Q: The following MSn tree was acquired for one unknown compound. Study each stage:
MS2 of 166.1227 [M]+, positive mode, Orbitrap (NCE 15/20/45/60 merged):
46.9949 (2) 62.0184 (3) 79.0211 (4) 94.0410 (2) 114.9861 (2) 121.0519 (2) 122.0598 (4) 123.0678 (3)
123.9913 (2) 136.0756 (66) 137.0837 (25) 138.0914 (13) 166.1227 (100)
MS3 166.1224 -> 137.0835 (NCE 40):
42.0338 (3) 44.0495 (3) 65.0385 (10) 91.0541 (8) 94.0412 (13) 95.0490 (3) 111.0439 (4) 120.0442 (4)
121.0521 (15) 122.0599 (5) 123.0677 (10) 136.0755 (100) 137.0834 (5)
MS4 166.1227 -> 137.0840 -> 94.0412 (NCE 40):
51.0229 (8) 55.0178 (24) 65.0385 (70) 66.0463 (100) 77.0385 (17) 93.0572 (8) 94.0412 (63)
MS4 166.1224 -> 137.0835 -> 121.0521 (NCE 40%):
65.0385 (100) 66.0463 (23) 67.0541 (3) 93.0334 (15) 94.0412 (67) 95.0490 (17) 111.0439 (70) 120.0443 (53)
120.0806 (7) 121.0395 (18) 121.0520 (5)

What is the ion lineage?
C10H16NO+ -(C2H5)-> C8H11NO+ -(C2H5N)-> C6H6O+
C10H16NO+ -(C2H5)-> C8H11NO+ -(CH4)-> C7H7NO+
FORMULA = C10H16NO+
NAME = edrophonium
SMILES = CC[N+](C)(C)c1cccc(O)c1
